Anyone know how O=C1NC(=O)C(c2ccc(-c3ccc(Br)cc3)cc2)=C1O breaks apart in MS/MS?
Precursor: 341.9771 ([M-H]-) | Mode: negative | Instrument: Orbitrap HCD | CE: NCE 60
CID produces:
78.918=100  270.975=25
